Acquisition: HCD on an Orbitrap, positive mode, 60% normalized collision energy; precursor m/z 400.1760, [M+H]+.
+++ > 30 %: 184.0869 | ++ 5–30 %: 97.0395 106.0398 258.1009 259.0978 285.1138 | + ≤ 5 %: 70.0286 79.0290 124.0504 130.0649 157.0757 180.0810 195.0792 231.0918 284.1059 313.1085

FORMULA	C23H21N5O2
NAME	N-[3-(MORPHOLINE-4-CARBONYL)PHENYL]-2-PHENYLIMIDAZO[1,2-A]PYRAZIN-3-AMINE
SMILES	O=C(c1cccc(Nc2c(-c3ccccc3)nc3cnccn23)c1)N1CCOCC1
